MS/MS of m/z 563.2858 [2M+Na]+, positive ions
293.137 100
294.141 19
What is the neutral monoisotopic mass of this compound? 270.1481
So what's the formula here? C15H18N4O
Precursor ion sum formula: C30H36N8NaO2+
Can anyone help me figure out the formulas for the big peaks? 293.137 C15H18N4NaO+
Which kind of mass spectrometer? Bruker timsTOF Pro 2
Which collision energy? 40 eV
Collision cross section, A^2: 233.9
